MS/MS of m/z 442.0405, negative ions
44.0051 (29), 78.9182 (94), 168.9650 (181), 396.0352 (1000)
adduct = [M+HCOO]-
formula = C19H16BrN3O2
precursor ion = C20H17BrN3O4-
diagnostic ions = 78.9182 = bromide
smiles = Cn1nc(-c2ccc(NC(=O)Cc3ccc(Br)cc3)cc2)ccc1=O
instrument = Orbitrap ID-X
collision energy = NCE 20
